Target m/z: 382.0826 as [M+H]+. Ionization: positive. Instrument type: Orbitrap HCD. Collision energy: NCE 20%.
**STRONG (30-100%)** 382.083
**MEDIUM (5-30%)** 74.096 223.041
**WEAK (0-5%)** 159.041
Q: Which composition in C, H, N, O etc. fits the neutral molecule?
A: C17H14F3N3O2S
Q: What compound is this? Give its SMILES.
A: Cn1c(=O)c2c(SCc3cccc(C(F)(F)F)c3)ccnc2n(C)c1=O
